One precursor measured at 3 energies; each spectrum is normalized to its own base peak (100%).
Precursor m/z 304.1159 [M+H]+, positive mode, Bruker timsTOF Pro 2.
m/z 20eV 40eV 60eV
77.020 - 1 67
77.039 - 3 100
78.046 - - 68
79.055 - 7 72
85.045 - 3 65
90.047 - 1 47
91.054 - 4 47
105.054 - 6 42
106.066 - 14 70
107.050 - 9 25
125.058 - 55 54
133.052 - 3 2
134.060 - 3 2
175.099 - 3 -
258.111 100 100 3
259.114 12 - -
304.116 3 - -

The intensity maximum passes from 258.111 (C13H15F3NO+) at low energy to 77.039 (C6H5+) at high energy.
Formula	C14H16F3NO3
Smiles	CC(C)(CC(F)(F)F)C(=O)Nc1cccc(CC(=O)O)c1
